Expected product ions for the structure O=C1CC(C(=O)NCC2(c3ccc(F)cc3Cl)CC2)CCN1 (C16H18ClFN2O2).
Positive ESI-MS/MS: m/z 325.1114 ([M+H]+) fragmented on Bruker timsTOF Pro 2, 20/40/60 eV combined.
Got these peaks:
strong (>30%): 126.055 143.006 143.082 147.061 148.068 183.038 200.064 325.112
medium (5-30%): 98.060 119.029 120.037 133.045 146.053 155.006 308.085
weak (<5%): 135.000
Collision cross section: 171.9
